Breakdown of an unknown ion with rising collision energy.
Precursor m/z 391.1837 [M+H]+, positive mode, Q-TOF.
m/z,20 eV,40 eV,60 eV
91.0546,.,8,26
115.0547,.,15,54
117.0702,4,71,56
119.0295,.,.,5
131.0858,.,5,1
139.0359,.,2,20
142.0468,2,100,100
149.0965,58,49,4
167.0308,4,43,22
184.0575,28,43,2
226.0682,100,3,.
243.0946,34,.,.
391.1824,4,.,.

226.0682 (C11H10F2NO2+) is most intense at low collision energy but is overtaken by 142.0468 (C7H6F2N+) at high collision energy.
Fragments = 243.0946 C11H13F2N2O2+; 226.0682 C11H10F2NO2+; 184.0575 C9H8F2NO+; 167.0308 C9H5F2O+; 149.0965 C10H13O+; 142.0468 C7H6F2N+; 139.0359 C8H5F2+; 117.0702 C9H9+
Formula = C21H24F2N2O3
Smiles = Fc1cccc(F)c1C(CC(=O)NC(C)(COC)c1ccccc1)NC(C)=O
